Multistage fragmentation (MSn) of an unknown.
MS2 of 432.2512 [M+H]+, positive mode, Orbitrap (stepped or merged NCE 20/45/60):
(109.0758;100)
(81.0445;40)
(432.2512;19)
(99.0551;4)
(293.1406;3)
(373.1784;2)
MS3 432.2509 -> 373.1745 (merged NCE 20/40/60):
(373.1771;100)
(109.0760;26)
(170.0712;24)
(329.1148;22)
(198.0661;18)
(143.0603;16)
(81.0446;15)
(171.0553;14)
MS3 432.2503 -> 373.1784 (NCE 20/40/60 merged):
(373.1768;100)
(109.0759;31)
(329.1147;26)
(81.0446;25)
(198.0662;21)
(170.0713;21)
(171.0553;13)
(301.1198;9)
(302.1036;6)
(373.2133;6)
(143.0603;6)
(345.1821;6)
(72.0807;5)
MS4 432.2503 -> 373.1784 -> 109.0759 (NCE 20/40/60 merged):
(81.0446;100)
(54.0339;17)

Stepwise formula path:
C24H30N7O+ -(C3H9N)-> C21H21N6O+ -(C15H12N4O)-> C6H9N2+
Formula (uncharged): C24H29N7O. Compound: CBP/p300-IN-3. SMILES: CCN(CC)c1ccc(-c2nc3cc(C(=O)NC)ccc3n2Cc2ccn(CC)n2)cn1.
